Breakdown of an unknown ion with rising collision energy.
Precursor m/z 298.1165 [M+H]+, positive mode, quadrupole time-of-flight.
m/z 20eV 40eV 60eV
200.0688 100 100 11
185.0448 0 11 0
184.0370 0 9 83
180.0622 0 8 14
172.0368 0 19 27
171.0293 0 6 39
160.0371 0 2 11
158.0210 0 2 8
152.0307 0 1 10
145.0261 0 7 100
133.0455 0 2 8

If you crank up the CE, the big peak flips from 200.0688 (C10H9F3N+) to 145.0261 (C7H4F3+).
What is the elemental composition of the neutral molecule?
C14H14F3N3O
Translate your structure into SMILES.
c1c(F)c(F)c2c(c1F)N(Cc1nnc(CC)o1)CCC2
